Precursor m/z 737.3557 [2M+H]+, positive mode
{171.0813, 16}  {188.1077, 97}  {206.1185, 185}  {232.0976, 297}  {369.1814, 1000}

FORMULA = C21H24N2O4
FRAGMENTS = 369.1814 C21H25N2O4+, 232.0976 C13H14NO3+, 206.1185 C12H16NO2+
GROUPS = carboxylic acid; phenol; urea; benzene ring; piperidine
SMILES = C(=O)(O)c1ccccc1C1CCN(C(=O)NCCc2cccc(O)c2)CC1
INSTRUMENT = Bruker timsTOF Pro 2
COLLISION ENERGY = 40 eV
CCS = 263.5
